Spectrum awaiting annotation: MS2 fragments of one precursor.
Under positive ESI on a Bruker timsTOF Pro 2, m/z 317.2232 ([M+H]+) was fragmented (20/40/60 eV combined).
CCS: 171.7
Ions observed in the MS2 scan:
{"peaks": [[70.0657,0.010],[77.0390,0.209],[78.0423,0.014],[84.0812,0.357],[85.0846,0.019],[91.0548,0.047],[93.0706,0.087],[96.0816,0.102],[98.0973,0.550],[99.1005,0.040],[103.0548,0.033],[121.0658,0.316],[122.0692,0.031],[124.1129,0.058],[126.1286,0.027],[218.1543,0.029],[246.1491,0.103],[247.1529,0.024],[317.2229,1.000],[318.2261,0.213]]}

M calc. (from [M+H]+): 317.2232 - 1.0073 = 316.2159 Da
10 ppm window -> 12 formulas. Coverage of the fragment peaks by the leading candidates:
C19H28N2O2 +2.7 ppm, 86%
C14H29ClN6 +5.4 ppm, 71%
C12H25FN8O +7.6 ppm, 83%
Coverage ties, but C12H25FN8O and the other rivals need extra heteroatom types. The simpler C19H28N2O2 is right (+2.7 ppm; RDBE 7).
Annotated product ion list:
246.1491 C15H20NO2+, loss of pyrrolidine (C4H9N)
121.0658 C8H9O+, loss of C11H20N2O
98.0973 C6H12N+, loss of C13H17NO2
84.0812 C5H10N+, loss of C14H19NO2; tetrahydropyridinium (piperidine type)
77.0390 C6H5+, loss of C13H24N2O2; phenyl
Substructures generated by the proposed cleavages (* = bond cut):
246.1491 *CC1CCN(C(=O)C(C)Oc2ccccc2)CC1
121.0658 *C(C)Oc1ccccc1
84.0812 *CN1CCCC1
77.0390 *c1ccccc1
Identity: 2-phenoxy-1-{4-[(pyrrolidin-1-yl)methyl]piperidin-1-yl}propan-1-one, C19H28N2O2, structure C1CCCN1CC1CCN(C(=O)C(C)Oc2ccccc2)CC1.
